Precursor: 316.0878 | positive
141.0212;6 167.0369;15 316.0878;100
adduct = [M+H]+
formula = C13H18ClN3O2S
smiles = CN(CC1CN(c2ccc(Cl)cn2)C1)S(=O)(=O)C1CC1
instrument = Orbitrap ID-X
collision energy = NCE 20
